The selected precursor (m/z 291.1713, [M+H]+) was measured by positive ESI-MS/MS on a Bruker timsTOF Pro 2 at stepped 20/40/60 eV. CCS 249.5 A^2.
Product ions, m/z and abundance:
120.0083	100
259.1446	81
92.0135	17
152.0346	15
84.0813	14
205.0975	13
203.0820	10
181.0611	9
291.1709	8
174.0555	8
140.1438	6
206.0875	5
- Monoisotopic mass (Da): 290.1630
- Precursor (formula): C16H23N2O3+
- Fragmentation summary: 259.1446 C15H19N2O2+; 152.0346 C7H6NO3+; 120.0083 C6H2NO2+; 92.0135 C5H2NO+; 84.0813 C5H10N+
- Name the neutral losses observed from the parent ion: CH4O (methanol) to 259.1446
- Which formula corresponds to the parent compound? C16H22N2O3
- What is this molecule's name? methyl 5-[(2-cyclopropylethyl)(cyclopropylmethyl)carbamoyl]-1H-pyrrole-2-carboxylate
- Top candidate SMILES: COC(=O)c1ccc(C(=O)N(CCC2CC2)CC2CC2)[nH]1
